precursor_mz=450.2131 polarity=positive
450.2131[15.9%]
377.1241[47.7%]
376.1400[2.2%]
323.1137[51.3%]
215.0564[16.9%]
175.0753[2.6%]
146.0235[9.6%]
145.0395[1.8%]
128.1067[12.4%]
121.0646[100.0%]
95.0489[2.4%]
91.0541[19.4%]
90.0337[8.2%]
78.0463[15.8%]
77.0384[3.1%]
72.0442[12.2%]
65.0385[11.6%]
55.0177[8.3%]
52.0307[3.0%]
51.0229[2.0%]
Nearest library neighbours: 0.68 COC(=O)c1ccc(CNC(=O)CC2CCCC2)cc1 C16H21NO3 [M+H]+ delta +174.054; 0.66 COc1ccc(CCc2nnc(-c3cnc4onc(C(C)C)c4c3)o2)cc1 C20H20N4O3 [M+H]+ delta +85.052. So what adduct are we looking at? [M+H]+. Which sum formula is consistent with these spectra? C24H27N5O4. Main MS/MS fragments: 377.1241 C20H17N4O4+, 323.1137 C17H15N4O3+, 215.0564 C10H7N4O2+, 128.1067 C7H14NO+, 121.0646 C8H9O+, 91.0541 C7H7+, 78.0463 C6H6+, 72.0442 C3H6NO+. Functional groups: amide, methoxy, benzene ring, pyrimidine. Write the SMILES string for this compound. c1(OC)cccc(Cn2nc3n(CCC(=O)NC(C)CC)c(=O)c4ccccc4n3c2=O)c1. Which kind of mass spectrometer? Orbitrap ID-X, MSn scans merged into one pseudo-MS2. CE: stepped or merged NCE 20/30/40/60.
